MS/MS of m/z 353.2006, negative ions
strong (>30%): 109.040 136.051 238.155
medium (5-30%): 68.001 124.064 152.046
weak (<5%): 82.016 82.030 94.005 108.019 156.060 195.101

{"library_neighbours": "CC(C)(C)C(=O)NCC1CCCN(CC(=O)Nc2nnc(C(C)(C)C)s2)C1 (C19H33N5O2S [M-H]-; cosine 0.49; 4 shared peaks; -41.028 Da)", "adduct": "[M-H]-", "candidate_formulas": "C10H27FN10OS (+1.3 ppm), C15H32FN2O4P (-1.4 ppm), C17H30N4O2S (-3.0 ppm), C17H27FN4O3 (+3.3 ppm), C10H24F2N10O2 (+7.6 ppm); 35 CHNOPSFCl formulas within 10 ppm", "formula": "C17H30N4O2S", "fragments": "156.060 C6H10N3S-; 124.064 C6H8N2O-", "smiles": "CC1CN(C(C(=O)Nc2nnc(C(C)(C)C)s2)C(C)C)CC(C)O1", "instrument": "Bruker timsTOF Pro 2", "collision_energy": "60 eV", "ccs": "208.5"}
